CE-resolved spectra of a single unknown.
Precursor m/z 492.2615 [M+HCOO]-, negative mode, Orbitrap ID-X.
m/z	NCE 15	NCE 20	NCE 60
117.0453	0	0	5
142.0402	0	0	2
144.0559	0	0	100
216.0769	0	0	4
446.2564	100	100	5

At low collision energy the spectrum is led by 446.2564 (C26H32N5O2-); at high energy, 144.0559 (C8H6N3-) takes over.
FRAGMENTS	446.2564 C26H32N5O2-; 144.0559 C8H6N3-
FORMULA	C26H33N5O2
SMILES	CCOC(=O)c1nc(NCCCN2CCN(c3cc(C)ccc3C)CC2)c2ccccc2n1
